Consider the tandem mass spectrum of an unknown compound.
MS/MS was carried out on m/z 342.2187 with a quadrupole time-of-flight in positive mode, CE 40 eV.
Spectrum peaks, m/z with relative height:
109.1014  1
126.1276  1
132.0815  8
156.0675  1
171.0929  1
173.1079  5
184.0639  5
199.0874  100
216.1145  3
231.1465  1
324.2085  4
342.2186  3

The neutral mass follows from [M+H]+ as 342.2187 - 1.0073 = 341.2114 Da.
10 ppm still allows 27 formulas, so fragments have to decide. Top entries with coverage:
C11H29FN7O2P +2.9 ppm, 84%
C20H27N3O2 +3.2 ppm, 97%
C10H25F2N9O2 +4.4 ppm, 85%
C15H28ClN7 +5.7 ppm, 90%
C13H32FN5S2 +9.1 ppm, 82%
m/z 324.2085: C20H26N3O+ (C20H27N3O2); unassigned (C15H28ClN7).
Assigned: C20H27N3O2; ppm error +3.2; rings + double bonds 9.
Here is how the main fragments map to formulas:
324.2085 C20H26N3O+, loss of water (H2O)
199.0874 C12H11N2O+, loss of C8H17NO
184.0639 C11H8N2O+, loss of C9H20NO
173.1079 C11H13N2+, loss of C9H15NO2
132.0815 C9H10N+, loss of C11H18N2O2
Fragmentation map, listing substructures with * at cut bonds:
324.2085 *C1(CNC(=O)c2cnn(-c3ccccc3)c2CC)CCCCCC1
199.0874 *C(=O)c1cnn(-c2ccccc2)c1CC
184.0639 *Cc1c(C(*)=O)cnn1-c1ccccc1
173.1079 *c1cnn(-c2ccccc2)c1CC
Structure: CCc1c(C(=O)NCC2(O)CCCCCC2)cnn1-c1ccccc1 (C20H27N3O2).
